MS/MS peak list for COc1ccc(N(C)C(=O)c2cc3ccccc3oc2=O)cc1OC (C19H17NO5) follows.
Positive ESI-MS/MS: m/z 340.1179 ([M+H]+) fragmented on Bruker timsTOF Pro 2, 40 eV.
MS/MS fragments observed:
INTENSE (> 30 %): [173.024 [C10H5O3+]; 152.071 [C8H10NO2+]]
MODERATE (5–30 %): [167.095 [C9H13NO2+]; 101.039 [C8H5+]; 145.029 [C9H5O2+]]
FAINT (≤ 5 %): [124.076 [C7H10NO+]; 89.039 [C7H5+]]
